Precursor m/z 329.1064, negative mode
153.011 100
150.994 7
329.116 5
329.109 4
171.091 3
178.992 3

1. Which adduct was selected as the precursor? [M-H]-
2. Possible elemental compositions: C18H19ClN2O2 (+0.5 ppm), C13H16F2N4O4 (-0.9 ppm), C11H16ClFN8O (+5.2 ppm), C21H15FN2O (-9.6 ppm); 65 CHNOPSFCl formulas within 10 ppm
3. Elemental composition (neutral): C18H19ClN2O2
4. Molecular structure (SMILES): Cc1ccc(C(C)(C)NC(=O)C2Cc3cc(Cl)ccc3O2)cn1
5. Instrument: Bruker timsTOF Pro 2
6. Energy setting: 40 eV
7. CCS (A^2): 178.0
